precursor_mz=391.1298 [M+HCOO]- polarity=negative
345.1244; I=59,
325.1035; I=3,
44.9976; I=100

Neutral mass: 346.1317. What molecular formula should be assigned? C21H18N2O3. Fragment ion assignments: 345.1244 C21H17N2O3-; 44.9976 CHO2-. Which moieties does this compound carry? amide; carbamate; benzene ring. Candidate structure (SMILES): CC(=O)Nc1cccc(OC(=O)N(c2ccccc2)c2ccccc2)c1. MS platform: Orbitrap ID-X. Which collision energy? NCE 20%.
